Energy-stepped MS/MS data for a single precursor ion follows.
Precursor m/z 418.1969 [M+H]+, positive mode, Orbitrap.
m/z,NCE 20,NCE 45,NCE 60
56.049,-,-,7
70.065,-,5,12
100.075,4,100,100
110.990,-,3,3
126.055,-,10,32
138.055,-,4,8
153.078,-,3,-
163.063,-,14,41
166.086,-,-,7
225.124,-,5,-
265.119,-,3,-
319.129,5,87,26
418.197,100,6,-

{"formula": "C21H27N3O6", "smiles": "COc1ccc(NC(=O)Cn2cc(OC)c(=O)cc2CN2CCOCC2)cc1OC"}
